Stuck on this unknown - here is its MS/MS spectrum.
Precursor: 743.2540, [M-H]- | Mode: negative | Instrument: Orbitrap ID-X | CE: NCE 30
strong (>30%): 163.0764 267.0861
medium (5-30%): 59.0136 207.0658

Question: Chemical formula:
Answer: C37H44O16
Question: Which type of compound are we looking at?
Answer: Carbohydrates and carbohydrate conjugates
Question: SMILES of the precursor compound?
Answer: CC(=O)OC(C)C(O)(Cc1ccc(O)cc1)C(=O)OC(C)C(O)(Cc1ccc(O)cc1)C(=O)OCc1ccc(OC2OC(CO)C(O)C(O)C2O)cc1
